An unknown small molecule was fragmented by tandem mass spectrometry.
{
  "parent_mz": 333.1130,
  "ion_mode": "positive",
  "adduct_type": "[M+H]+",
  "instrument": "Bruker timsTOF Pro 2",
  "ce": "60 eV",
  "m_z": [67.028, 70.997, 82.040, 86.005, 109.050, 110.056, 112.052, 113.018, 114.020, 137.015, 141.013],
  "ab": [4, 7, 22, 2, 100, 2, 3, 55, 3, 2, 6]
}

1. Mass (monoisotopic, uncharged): 332.1055
2. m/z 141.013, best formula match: C5H5N2OS+
3. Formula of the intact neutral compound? C14H16N6O2S
4. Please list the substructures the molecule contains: amide, imidazole, thiazole
5. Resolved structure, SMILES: CC(C)(C)C(=O)Nc1nc(Cc2nc(-c3c[nH]cn3)no2)cs1
